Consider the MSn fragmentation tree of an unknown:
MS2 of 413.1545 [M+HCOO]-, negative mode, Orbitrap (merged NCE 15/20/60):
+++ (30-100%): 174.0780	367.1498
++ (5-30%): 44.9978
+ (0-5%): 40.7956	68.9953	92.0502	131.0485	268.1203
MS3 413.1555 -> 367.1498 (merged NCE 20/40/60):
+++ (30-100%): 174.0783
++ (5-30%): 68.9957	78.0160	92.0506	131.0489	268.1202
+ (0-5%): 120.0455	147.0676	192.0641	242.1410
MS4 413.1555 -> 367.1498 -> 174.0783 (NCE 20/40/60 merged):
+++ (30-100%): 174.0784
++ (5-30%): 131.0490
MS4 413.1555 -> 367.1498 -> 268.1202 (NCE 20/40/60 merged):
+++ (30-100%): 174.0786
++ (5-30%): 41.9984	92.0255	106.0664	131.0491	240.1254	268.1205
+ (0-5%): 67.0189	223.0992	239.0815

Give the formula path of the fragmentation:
C17H20F3N6O3- -(CH2O2)-> C16H18F3N6O- -(C8H10F3NO)-> C8H8N5-
C17H20F3N6O3- -(CH2O2)-> C16H18F3N6O- -(C2H4F3N)-> C14H14N5O-
FORMULA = C16H19F3N6O
SMILES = c1(-c2ccnn2C)ccc(N2CCC(C(=O)NCC(F)(F)F)CC2)nn1
